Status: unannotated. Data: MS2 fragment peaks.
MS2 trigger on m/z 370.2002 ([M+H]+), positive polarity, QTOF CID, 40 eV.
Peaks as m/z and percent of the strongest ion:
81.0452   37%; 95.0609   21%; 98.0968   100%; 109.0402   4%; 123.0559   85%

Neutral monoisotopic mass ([M+H]+): 370.2002 - 1.0073 = 369.1929 Da
Elemental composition C18H23N7O2 (+4.3 ppm, RDBE 11), picked from 48 formulas within 10 ppm.
Explaining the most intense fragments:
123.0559 C6H7N2O+, loss of C12H17N5O
109.0402 C5H5N2O+, loss of C13H19N5O
98.0968 C6H12N+, loss of C12H12N6O2
95.0609 C5H7N2+, loss of C13H17N5O2
81.0452 C4H5N2+, loss of C14H19N5O2
Matched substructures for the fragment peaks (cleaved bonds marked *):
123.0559 *C(=O)CCc1c[nH]cn1
98.0968 *C1CCCCCN1*
95.0609 *CCc1c[nH]cn1
This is 3-(1H-imidazol-4-yl)-1-{2-[5-(1-methyl-1H-pyrazol-4-yl)-1,2,4-oxadiazol-3-yl]azepan-1-yl}propan-1-one (C18H23N7O2): O=C(CCc1c[nH]cn1)N1CCCCCC1c1noc(-c2cnn(C)c2)n1
